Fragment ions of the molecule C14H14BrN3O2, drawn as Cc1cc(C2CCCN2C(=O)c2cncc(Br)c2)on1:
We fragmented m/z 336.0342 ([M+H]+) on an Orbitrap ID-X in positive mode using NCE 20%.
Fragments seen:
70.0650 / 3% <C4H8N+>; 108.0807 / 5% <C7H10N+>; 135.0916 / 11% <C8H11N2+>; 136.0757 / 98% <C8H10NO+>; 151.0865 / 10% <C8H11N2O+>
183.9394 / 70% <C6H3BrNO+>; 185.9551 / 9% <C6H5BrNO+>; 189.0662 / 2%; 196.9711 / 4% <C7H6BrN2+>; 252.9974 / 25% <C10H10BrN2O+>
278.9766 / 2% <C11H8BrN2O2+>; 295.0082 / 18%; 336.0346 / 100% <C14H15BrN3O2+>
